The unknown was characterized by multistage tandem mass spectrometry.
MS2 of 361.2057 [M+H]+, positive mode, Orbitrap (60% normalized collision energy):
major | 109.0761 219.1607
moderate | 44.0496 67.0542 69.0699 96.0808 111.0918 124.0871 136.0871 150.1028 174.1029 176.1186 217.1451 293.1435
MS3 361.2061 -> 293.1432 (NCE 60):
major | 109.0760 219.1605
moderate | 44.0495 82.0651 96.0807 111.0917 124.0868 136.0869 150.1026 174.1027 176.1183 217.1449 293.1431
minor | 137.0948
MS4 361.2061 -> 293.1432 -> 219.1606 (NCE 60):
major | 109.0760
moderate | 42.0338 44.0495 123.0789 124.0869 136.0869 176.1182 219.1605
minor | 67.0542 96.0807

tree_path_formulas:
C19H29N4OS+ -(C5H8)-> C14H21N4OS+ -(C2H2OS)-> C12H19N4+
Which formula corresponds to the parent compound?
C19H28N4OS
Which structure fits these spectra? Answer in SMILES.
Cc1ncnc(N2CC3CN(C(=O)CSC4CCCC4)CC3C2)c1C
